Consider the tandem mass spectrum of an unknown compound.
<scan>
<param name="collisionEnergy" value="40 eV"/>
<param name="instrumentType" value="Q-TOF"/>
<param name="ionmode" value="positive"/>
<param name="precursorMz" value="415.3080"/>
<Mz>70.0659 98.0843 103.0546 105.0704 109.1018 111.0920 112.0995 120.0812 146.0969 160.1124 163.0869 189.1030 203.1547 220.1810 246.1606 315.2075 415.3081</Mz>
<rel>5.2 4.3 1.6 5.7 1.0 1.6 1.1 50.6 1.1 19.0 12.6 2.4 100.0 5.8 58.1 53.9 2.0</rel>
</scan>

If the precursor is [M+H]+, then M = 415.3080 - 1.0073 = 414.3007 Da.
With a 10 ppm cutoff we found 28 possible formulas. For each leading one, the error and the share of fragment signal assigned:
C24H38N4O2 +3.0 ppm, 98%
C17H35FN10O +6.7 ppm, 80%
C20H34N10 +9.5 ppm, 77%
Fragment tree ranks C24H38N4O2 first (+3.0 ppm, RDBE 8).
Sub-formulas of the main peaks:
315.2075 C19H27N2O2+, loss of C5H12N2
246.1606 C14H20N3O+, loss of C10H19NO
220.1810 C13H22N3+, loss of C11H17NO2
203.1547 C13H19N2+, loss of C11H20N2O2
163.0869 C9H11N2O+, loss of C15H28N2O
160.1124 C11H14N+, loss of C13H25N3O2
120.0812 C8H10N+, loss of C16H29N3O2
Pieces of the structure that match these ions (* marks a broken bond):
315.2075 *CC(NC(=O)NC1CCC2(CCOCC2)CC1)c1ccccc1
246.1606 *C(=O)NC(CN1CCN(C)CC1)c1ccccc1
220.1810 *NC(CN1CCN(C)CC1)c1ccccc1
203.1547 *C(CN1CCN(C)CC1)c1ccccc1
Compound: CN1CCN(CC(NC(=O)NC2CCC3(CCOCC3)CC2)c2ccccc2)CC1; Formula: C24H38N4O2
